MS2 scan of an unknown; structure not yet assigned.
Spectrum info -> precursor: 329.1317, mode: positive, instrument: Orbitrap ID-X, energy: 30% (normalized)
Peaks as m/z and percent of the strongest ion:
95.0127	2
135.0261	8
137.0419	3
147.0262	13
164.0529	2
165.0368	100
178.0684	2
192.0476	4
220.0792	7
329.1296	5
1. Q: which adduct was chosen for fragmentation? [M+H]+
2. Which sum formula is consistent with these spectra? C18H20N2O2S
3. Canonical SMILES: CSc1ccccc1C(=O)N1CCCC(Oc2ccncc2)C1
